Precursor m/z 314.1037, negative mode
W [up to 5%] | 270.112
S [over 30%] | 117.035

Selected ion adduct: [M-H]-. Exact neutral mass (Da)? 315.1107. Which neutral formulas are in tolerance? C13H13F4N5 (+0.9 ppm), C17H17NO5 (+1.0 ppm), C7H19Cl2N9O (+6.4 ppm), C13H13N7O3 (+9.5 ppm); 47 CHNOPSFCl formulas within 10 ppm. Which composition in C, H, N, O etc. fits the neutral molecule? C17H17NO5. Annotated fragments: 117.035 C8H5O-. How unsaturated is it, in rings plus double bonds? 10. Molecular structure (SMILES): O=C(c1coc2ccccc12)N1CC2COCCC2(C(=O)O)C1. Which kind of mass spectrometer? Bruker timsTOF Pro 2. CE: 40 eV. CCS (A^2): 177.5.
